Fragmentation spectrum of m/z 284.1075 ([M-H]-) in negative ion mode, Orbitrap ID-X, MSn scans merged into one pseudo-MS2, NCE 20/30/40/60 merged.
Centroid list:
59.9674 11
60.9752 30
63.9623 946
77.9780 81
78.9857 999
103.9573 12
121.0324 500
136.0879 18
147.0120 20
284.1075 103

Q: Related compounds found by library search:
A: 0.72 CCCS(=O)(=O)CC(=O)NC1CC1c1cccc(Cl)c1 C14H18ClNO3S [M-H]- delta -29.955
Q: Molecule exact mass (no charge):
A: 285.1147
Q: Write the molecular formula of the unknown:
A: C12H19N3O3S
Q: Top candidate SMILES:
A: CC(C)S(=O)(=O)CC(=O)Nc1c2c(nn1C)CCC2
